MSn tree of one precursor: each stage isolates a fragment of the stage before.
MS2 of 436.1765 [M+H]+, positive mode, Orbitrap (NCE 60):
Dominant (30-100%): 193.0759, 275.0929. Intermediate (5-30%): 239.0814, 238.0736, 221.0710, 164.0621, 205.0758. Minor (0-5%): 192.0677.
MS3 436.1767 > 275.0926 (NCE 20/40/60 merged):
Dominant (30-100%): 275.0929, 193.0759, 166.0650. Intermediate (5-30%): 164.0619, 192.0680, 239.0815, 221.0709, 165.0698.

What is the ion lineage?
C26H22N5O2+ -(C10H11NO)-> C16H11N4O+
Formula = C26H21N5O2
Smiles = O=C(Cn1ncn2nc(-c3cccc4ccccc34)cc2c1=O)N1CCCc2ccccc21
